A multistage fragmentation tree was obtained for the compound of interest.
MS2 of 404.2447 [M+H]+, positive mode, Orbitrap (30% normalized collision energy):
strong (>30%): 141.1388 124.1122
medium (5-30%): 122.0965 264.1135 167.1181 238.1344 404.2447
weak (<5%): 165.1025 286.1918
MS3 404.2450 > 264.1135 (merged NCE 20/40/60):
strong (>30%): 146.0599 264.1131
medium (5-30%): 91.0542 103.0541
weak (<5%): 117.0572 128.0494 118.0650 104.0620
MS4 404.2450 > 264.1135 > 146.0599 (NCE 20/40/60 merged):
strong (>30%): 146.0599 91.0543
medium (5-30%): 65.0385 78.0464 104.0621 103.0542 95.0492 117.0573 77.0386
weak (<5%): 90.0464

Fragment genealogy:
C24H30N5O+ -(C8H16N2)-> C16H14N3O+ -(C7H6N2)-> C9H8NO+
- Provide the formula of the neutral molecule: C24H29N5O
- Output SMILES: O=C(NCc1cccc(Cn2cnc3ccccc32)c1)NC1CCN2CCCC2C1
